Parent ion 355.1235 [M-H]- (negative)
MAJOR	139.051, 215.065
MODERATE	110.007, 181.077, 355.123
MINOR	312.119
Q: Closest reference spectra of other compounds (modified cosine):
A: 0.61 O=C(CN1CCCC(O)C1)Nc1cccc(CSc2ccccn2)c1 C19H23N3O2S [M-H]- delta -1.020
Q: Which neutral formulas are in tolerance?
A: C18H20N4O2S (+0.2 ppm), C20H21ClN2O2 (+4.6 ppm), C14H20N4O7 (-6.8 ppm), C12H18FN8O2P (+9.4 ppm); 80 CHNOPSFCl formulas within 10 ppm
Q: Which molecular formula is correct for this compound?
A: C18H20N4O2S
Q: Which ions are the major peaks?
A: 215.065 C12H11N2S-, 181.077 C12H9N2-, 139.051 C6H7N2O2-
Q: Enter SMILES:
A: NC(=O)C1(NCC(=O)Nc2cccc(CSc3ccccn3)c2)CC1
Q: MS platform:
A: Bruker timsTOF Pro 2
Q: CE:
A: 20 eV
Q: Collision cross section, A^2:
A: 189.7
